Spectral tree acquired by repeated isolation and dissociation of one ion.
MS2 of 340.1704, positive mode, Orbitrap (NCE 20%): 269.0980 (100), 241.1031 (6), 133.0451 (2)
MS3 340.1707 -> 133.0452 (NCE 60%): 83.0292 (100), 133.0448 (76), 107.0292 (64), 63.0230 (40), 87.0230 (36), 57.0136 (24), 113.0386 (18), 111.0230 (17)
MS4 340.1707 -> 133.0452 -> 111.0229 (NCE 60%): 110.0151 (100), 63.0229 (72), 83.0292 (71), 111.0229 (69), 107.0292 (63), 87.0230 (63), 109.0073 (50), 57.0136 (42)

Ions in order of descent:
C21H23FNO2+ -(C12H17NO2)-> C9H6F+ -(FH3)-> C9H3+
Q: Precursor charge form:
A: [M+H]+
Q: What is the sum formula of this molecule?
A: C21H22FNO2
Q: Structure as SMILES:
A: c1(F)ccc(C2=C(CN3CCCC3)COc3ccc(OC)cc32)cc1
